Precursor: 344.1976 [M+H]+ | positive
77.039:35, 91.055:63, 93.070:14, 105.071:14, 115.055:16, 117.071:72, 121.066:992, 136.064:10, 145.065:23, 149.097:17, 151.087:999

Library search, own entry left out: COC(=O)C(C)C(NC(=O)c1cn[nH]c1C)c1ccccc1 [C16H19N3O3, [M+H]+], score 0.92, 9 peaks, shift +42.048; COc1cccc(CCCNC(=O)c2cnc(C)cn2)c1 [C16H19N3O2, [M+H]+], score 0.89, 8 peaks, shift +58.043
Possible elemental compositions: C19H25N3O3 (+2.1 ppm), C14H26ClN7O (+4.6 ppm), C19H28ClF2N (+7.3 ppm); 40 CHNOPSFCl formulas within 10 ppm
Which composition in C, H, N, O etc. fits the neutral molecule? C19H25N3O3
Can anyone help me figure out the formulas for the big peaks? 151.087 C8H11N2O+; 117.071 C9H9+; 91.055 C7H7+
Identify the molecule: methyl 2-methyl-3-{[1-methyl-5-(propan-2-yl)-1H-pyrazol-3-yl]formamido}-3-phenylpropanoate
Structure, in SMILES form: COC(=O)C(C)C(NC(=O)c1cc(C(C)C)n(C)n1)c1ccccc1
Instrument: Bruker timsTOF Pro 2
Energy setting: 40 eV
Collision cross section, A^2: 186.2
